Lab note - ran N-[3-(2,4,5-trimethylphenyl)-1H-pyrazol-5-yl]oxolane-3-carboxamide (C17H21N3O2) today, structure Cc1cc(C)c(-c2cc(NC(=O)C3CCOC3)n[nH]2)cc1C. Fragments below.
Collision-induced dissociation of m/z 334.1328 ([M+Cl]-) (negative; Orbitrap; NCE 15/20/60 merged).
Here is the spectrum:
mz_values = [200.119, 212.120, 226.099, 268.146, 298.156]
intensity_values = [0.33, 0.02, 0.16, 0.04, 1.00]
